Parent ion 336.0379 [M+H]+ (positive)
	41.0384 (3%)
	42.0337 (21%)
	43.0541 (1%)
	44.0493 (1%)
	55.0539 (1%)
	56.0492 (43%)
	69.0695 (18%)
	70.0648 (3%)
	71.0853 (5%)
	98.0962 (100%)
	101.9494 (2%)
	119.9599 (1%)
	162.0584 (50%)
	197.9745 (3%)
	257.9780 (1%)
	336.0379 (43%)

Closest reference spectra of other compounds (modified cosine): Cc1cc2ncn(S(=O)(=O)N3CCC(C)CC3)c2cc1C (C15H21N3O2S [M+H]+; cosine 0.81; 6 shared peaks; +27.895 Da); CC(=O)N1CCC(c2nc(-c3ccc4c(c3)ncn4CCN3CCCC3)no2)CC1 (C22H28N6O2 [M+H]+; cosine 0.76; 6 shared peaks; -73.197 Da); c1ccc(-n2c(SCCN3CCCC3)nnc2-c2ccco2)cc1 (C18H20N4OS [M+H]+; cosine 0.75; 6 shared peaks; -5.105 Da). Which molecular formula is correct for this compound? C11H18BrN3O2S. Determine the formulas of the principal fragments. 162.0584 C6H12NO2S+; 98.0962 C6H12N+; 71.0853 C5H11+; 70.0648 C4H8N+; 69.0695 C5H9+; 56.0492 C3H6N+; 42.0337 C2H4N+. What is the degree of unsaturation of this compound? 4. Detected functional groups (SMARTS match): sulfonamide; piperidine; pyrazole; aryl bromide. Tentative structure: Cc1nn(S(=O)(=O)N2CCC(C)CC2)c(C)c1Br. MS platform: Orbitrap ID-X. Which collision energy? NCE 20/30/60 merged.
